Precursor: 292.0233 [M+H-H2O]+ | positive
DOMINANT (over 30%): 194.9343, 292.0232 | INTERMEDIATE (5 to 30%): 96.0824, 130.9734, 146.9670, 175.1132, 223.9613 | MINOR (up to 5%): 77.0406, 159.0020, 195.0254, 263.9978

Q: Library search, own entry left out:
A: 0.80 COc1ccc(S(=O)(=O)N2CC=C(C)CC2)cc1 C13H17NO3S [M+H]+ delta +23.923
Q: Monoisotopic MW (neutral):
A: 309.0260
Q: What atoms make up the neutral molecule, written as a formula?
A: C11H16ClNO3S2
Q: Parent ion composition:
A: C11H15ClNO2S2+
Q: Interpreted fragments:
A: 223.9613 C6H7ClNO2S2+; 194.9343 C5H4ClO2S2+; 96.0824 C6H10N+
Q: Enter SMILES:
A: Cc1cc(S(=O)(=O)N2CCCC(C)(O)C2)sc1Cl
Q: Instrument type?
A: Bruker timsTOF Pro 2
Q: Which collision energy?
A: 20 eV
Q: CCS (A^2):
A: 162.7
